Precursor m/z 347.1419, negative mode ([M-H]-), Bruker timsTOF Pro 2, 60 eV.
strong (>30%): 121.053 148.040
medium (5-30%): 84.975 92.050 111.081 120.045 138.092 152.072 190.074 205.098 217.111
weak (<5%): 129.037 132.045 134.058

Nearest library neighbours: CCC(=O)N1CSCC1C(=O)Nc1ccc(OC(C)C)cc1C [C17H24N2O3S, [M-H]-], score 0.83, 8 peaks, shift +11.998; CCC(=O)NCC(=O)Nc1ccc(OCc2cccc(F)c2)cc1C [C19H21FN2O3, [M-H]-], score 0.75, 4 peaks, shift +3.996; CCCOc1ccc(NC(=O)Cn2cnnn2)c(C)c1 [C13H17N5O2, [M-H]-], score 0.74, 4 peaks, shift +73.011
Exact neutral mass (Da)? 348.1508
Possible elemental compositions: C10H25FN4O6S (+3.7 ppm), C18H24N2O3S (-4.6 ppm), C8H23Cl2FN10 (+6.8 ppm), C13H24N4O5S (+7.0 ppm), C15H22F6O2 (-9.3 ppm); 68 CHNOPSFCl formulas within 10 ppm
What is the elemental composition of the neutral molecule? C18H24N2O3S
List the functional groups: amide, methoxy, thioether, benzene ring
Annotation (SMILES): COc1ccc(NC(=O)C2CSCN2C(=O)C2CCCC2)c(C)c1
